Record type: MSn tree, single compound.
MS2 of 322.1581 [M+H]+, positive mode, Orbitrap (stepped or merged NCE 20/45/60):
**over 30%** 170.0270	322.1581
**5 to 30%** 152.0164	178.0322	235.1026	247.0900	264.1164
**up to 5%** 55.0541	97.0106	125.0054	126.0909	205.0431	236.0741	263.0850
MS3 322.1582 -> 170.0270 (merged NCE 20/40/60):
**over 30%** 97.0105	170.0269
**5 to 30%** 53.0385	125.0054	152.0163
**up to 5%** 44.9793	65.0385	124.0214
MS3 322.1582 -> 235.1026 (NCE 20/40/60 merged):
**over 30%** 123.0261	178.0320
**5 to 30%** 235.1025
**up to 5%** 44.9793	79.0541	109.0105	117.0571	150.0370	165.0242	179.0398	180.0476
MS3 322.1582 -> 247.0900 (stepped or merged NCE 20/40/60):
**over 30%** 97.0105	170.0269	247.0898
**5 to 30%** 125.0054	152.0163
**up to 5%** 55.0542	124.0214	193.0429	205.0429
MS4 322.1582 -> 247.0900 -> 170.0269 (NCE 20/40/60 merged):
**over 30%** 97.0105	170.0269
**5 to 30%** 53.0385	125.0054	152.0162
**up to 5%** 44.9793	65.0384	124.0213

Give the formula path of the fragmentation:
C16H24N3O2S+ -(C3H9NO)-> C13H15N2OS+
Deduce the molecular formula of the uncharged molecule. C16H23N3O2S. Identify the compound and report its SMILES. CCCCCc1nc2sc3c(c2c(=O)n1N)CC(C)(C)OC3. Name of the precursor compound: 3-amino-6,6-dimethyl-2-pentyl-3,5,6,8-tetrahydro-4H-pyrano[4',3':4,5]thieno[2,3-d]pyrimidin-4-one.
